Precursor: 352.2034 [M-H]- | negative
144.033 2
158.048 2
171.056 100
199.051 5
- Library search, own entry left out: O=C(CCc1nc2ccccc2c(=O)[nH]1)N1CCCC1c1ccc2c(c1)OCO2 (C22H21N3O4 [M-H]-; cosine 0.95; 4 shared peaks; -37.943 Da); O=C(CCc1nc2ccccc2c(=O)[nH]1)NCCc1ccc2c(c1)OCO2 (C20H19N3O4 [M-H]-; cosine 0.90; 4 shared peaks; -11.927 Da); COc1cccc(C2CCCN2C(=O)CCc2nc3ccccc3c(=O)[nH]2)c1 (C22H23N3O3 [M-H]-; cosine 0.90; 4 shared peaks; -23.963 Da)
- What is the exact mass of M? 353.2103
- Predicted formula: C21H27N3O2
- For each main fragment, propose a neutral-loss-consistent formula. 199.051 C11H7N2O2-, 171.056 C10H7N2O-
- Assign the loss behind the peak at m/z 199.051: C10H19N
- Sum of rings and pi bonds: 10
- Identified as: 2-{3-[2-(cyclopentylmethyl)pyrrolidin-1-yl]-3-oxopropyl}-3,4-dihydroquinazolin-4-one
- Candidate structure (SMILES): O=C(CCc1nc2ccccc2c(=O)[nH]1)N1CCCC1CC1CCCC1
- Instrument: Bruker timsTOF Pro 2
- Energy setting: 60 eV
- Collision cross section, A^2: 186.9
